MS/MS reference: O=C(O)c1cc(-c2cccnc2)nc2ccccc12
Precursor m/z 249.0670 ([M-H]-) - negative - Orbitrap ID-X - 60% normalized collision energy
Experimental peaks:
205.0767: 223 = C14H9N2-, 204.0688: 999 = C14H8N2-, 103.0297: 343, 101.0392: 52
